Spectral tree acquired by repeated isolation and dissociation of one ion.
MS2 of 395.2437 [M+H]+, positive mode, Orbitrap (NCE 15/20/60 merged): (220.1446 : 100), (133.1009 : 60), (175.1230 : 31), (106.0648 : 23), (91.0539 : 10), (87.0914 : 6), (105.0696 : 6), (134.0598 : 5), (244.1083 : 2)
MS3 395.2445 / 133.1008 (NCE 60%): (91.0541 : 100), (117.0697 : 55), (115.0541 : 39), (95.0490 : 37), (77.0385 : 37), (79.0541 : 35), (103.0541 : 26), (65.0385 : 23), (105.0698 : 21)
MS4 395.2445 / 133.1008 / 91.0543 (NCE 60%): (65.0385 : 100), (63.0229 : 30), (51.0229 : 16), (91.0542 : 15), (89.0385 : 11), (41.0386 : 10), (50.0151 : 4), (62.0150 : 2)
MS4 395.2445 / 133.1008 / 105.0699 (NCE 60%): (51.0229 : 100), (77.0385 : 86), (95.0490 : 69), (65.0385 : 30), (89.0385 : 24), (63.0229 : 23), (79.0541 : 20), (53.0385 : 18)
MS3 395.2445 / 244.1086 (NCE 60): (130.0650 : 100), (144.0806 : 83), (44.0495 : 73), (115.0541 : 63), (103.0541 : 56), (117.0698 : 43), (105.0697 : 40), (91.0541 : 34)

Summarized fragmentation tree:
C23H31N4O2+, minus C13H18N4O2 gives C10H13+, minus C3H6 gives C7H7+
C23H31N4O2+, minus C13H18N4O2 gives C10H13+, minus C2H4 gives C8H9+
C23H31N4O2+, minus C10H17N gives C13H14N3O2+
Empirical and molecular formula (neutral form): C23H30N4O2. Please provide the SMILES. Cc1cc(C)c(CNC(=O)N2CCN(C(C(N)=O)c3ccccc3)CC2)c(C)c1.
